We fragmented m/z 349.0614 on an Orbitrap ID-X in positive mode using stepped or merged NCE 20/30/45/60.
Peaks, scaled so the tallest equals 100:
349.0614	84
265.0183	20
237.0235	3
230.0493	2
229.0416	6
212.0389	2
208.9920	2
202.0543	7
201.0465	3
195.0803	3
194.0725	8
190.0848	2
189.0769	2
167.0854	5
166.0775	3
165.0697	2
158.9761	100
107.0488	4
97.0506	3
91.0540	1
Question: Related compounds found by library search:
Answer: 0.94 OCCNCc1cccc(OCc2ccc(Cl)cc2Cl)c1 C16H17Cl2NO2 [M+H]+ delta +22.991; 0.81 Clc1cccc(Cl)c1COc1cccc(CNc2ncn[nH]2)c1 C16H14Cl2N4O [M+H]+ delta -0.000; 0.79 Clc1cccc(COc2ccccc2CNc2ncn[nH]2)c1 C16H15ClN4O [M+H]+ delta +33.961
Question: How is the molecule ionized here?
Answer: [M+H]+
Question: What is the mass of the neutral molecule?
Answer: 348.0545
Question: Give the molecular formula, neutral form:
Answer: C16H14Cl2N4O
Question: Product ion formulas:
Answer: 265.0183 C14H11Cl2O+, 229.0416 C14H10ClO+, 202.0543 C13H11Cl+, 158.9761 C7H5Cl2+, 107.0488 C7H7O+
Question: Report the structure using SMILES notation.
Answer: Clc1ccc(COc2cccc(CNc3ncn[nH]3)c2)c(Cl)c1
